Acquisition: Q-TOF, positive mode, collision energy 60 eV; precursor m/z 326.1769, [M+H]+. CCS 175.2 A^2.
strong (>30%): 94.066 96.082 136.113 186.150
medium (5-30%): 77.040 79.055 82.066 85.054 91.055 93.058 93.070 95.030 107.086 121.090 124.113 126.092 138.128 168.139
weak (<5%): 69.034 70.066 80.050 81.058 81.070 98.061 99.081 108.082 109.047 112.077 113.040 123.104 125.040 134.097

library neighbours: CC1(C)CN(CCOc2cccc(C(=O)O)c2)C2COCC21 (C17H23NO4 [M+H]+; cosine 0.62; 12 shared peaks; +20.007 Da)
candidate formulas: C17H24FNO4 (+2.1 ppm), C15H26F3NOS (+2.8 ppm), C17H27NO3S (-4.7 ppm), C15H32ClNS2 (+9.7 ppm); 28 CHNOPSFCl formulas within 10 ppm
formula: C17H24FNO4
smiles: COCC1(O)CCN(C(=O)C(C)(C)Oc2ccc(F)cc2)CC1
